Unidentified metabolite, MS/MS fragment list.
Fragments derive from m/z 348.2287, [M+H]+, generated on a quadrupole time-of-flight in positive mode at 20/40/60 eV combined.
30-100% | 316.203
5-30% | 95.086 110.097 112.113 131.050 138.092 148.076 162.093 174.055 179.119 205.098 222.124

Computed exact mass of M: 347.2209. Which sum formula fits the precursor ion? C19H30N3O3+. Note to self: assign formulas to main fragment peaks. 316.203 C18H26N3O2+, 222.124 C11H16N3O2+, 205.098 C11H13N2O2+, 179.119 C10H15N2O+, 162.093 C10H12NO+, 138.092 C8H12NO+, 112.113 C7H14N+, 95.086 C7H11+. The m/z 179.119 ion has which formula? C10H15N2O+. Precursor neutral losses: CH4O (methanol) to 316.203. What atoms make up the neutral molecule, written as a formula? C19H29N3O3. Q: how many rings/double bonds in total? 7. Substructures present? amide, methoxy, urea, benzene ring. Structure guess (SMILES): CNC(=O)c1cccc(CCNC(=O)N2CCCC(C)(OC)CC2)c1. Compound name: 4-methoxy-4-methyl-N-{2-[3-(methylcarbamoyl)phenyl]ethyl}azepane-1-carboxamide.
